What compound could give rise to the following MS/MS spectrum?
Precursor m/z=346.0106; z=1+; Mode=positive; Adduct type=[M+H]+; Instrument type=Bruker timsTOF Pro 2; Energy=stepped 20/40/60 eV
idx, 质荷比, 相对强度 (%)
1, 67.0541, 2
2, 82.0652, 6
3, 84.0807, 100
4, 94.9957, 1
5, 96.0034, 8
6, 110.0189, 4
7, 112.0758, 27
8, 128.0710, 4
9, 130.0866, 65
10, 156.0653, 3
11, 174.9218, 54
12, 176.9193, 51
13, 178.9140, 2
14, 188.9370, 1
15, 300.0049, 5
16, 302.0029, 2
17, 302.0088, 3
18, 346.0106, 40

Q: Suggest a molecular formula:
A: C13H16BrNO3S
Q: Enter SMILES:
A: CC1(C(=O)O)CCN(C(=O)CCc2cc(Br)cs2)C1
